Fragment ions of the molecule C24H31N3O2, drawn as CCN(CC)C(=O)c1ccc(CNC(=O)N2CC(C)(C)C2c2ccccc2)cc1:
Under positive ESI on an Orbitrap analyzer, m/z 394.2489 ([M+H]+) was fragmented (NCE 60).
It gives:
# m/z;height;label
72.0441;0.03;C3H6NO+
72.0805;0.03;C4H10N+
89.0385;0.06;C7H5+
91.0541;0.18;C7H7+
100.0757;0.02;C5H10NO+
105.0332;0.03;C7H5O+
105.0698;0.07;
107.0489;0.03;C7H7O+
119.0856;0.03;C9H11+
145.0643;0.02;C10H9O+
160.0392;1.00;C9H6NO2+
233.1285;0.07;C13H17N2O2+
